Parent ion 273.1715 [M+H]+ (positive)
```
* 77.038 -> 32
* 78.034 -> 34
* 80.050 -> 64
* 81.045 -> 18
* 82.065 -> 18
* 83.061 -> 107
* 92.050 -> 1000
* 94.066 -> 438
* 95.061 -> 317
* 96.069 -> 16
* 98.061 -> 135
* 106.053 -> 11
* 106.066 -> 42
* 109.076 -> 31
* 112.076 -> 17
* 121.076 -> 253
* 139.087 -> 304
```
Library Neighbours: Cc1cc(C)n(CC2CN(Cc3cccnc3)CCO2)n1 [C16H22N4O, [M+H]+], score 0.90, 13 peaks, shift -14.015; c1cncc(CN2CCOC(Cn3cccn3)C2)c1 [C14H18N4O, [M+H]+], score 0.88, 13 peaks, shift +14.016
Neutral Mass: 272.1637
Formula: C15H20N4O
Fragments: 95.061 C5H7N2+, 94.066 C6H8N+, 92.050 C6H6N+
Rdbe: 8
Smiles: c1(C)cnn(CC2CN(Cc3cccnc3)CCO2)c1
Instrument: Bruker timsTOF Pro 2
Collision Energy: 60 eV
Ccs: 159.1
